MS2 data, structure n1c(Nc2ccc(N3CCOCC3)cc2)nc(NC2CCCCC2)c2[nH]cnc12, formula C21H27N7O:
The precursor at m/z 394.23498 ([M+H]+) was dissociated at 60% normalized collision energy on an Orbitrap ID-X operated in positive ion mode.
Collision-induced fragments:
Tall, over 30%	163.09933 [C10H13NO+], 312.15723 [C15H18N7O+]
Medium, 5 to 30%	55.05430 [C4H7+], 105.05737 [C7H7N+], 109.05094, 117.05738 [C8H7N+], 132.08090 [C9H10N+], 162.09155 [C10H12NO+], 177.10258 [C10H13N2O+], 178.11040 [C10H14N2O+], 225.08882 [C11H9N6+], 226.09665, 249.08868 [C13H9N6+], 251.10445 [C13H11N6+], 253.10696, 254.11360, 266.11536 [C13H12N7+], 295.13069 [C15H15N6O+], 311.14908 [C15H17N7O+], 394.23531 [C21H28N7O+]
